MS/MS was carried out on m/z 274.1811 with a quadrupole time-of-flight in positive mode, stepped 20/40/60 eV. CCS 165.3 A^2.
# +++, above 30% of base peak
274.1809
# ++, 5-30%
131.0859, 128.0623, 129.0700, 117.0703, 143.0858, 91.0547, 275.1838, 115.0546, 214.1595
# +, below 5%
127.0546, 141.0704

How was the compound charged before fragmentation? [M+H]+. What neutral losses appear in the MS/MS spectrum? C2H4O2 (acetic acid) to 214.1595. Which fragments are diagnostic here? 91.0547 = benzyl/tropylium. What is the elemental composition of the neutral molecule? C17H23NO2. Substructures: carboxylic acid, tertiary amine, benzene ring, piperidine. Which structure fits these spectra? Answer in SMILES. O=C(O)CCN1CCCC2(CCCc3ccccc32)C1.
